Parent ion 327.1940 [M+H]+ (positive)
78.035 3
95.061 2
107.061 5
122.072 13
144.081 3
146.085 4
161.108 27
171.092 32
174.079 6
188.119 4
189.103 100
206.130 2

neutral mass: 326.1855
candidate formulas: C19H25F3O (+3.0 ppm), C17H22N6O (+3.7 ppm), C19H28F2S (-3.8 ppm), C17H30N2S2 (+5.2 ppm), C15H32Cl2N2O (-7.5 ppm); 31 CHNOPSFCl formulas within 10 ppm
formula: C17H22N6O
smiles: C1(NC(=O)C2CN(c3ccccn3)CC2C)(c2nnc[nH]2)CCC1
name: (3S,4S)-4-methyl-1-(pyridin-2-yl)-N-[1-(4H-1,2,4-triazol-3-yl)cyclobutyl]pyrrolidine-3-carboxamide
instrument: Bruker timsTOF Pro 2
collision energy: 40 eV
ccs: 177.7
